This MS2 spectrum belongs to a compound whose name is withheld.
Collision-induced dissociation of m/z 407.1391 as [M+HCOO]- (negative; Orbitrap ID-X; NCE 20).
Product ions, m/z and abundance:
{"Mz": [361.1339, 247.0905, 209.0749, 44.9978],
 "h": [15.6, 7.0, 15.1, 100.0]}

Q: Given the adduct [M+HCOO]-, what is the neutral mass? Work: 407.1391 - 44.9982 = 362.1409 Da.
46 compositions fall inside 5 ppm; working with C17H22N4O3S (-1.0 ppm; RDBE 9).
Annotated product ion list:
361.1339 C17H21N4O3S-, loss of formic acid from the adduct (CH2O2)
247.0905 C13H15N2OS-, loss of C5H8N2O4
209.0749 C10H13N2OS-, loss of C8H10N2O4
Here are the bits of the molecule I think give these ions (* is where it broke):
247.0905 *CCC(*)NC(=O)NCc1cccc(CSC)c1
209.0749 *NC(=O)NCc1cccc(CSC)c1
All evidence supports C17H22N4O3S with the connectivity C(NC(=O)NC1CCOC1c1nc(C)no1)c1cccc(CSC)c1.
